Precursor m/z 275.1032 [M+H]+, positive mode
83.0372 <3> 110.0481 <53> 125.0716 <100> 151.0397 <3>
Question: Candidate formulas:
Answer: C9H17F3N2O2S (-1.3 ppm), C8H20Cl2N4O2 (-1.5 ppm), C14H14N2O4 (+2.1 ppm), C9H15ClN6O2 (+5.2 ppm), C12H19FN2S2 (-5.3 ppm); 33 CHNOPSFCl formulas within 10 ppm
Question: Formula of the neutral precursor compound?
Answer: C14H14N2O4
Question: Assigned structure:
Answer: COc1ccc(C(=O)Nc2cnccc2OC)c(O)c1
Question: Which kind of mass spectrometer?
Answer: Bruker timsTOF Pro 2
Question: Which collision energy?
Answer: 40 eV
Question: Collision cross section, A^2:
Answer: 164.8
